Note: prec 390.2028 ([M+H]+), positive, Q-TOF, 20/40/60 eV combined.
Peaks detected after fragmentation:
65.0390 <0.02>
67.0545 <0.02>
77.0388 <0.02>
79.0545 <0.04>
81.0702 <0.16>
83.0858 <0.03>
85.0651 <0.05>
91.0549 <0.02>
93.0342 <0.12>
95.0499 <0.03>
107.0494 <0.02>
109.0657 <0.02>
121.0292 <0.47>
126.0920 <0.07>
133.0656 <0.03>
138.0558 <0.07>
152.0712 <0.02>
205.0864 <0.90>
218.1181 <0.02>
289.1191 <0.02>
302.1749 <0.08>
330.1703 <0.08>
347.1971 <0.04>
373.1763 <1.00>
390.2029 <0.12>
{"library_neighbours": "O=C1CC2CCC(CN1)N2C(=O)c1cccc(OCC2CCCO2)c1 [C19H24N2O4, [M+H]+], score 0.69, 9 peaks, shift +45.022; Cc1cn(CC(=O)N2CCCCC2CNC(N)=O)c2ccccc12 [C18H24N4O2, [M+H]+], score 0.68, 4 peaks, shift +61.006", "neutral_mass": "389.1951", "candidate_formulas": "C13H33ClN5O4P (-0.9 ppm), C21H31N3S2 (-1.1 ppm), C20H27N3O5 (+1.2 ppm), C14H32ClN3O7 (+6.8 ppm); 74 CHNOPSFCl formulas within 10 ppm", "formula": "C20H27N3O5", "fragments": "373.1763 C20H25N2O5+; 205.0864 C12H13O3+; 121.0292 C7H5O2+; 93.0342 C6H5O+; 81.0702 C6H9+", "neutral_losses": "H3N (ammonia) to 373.1763", "rdbe": "9", "groups": "amide; imide; urea; benzene ring", "smiles": "NC(=O)NC(=O)C1CCC(NC(=O)c2cccc(OCC3CCCO3)c2)CC1", "name": "N-{4-[(carbamoylamino)carbonyl]cyclohexyl}-3-[(oxolan-2-yl)methoxy]benzamide"}
